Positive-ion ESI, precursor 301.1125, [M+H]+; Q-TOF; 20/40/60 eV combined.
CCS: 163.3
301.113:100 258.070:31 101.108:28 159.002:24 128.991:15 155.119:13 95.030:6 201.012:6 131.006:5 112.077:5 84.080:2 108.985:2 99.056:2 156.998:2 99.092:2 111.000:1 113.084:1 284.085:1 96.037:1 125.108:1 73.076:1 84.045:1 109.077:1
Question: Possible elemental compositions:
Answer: C14H18ClFN2O2 (+3.8 ppm), C11H16N4O6 (-5.9 ppm), C7H12F4N8O (-6.0 ppm), C12H14F2N4O3 (+6.1 ppm), C9H16ClF3N6 (-8.3 ppm); 43 CHNOPSFCl formulas within 10 ppm
Question: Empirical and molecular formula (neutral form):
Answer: C14H18ClFN2O2
Question: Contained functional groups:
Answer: amide; secondary amine; benzene ring; aryl fluoride; aryl chloride
Question: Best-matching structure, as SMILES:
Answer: O=C(CCOc1ccc(F)cc1Cl)N1CCCNCC1
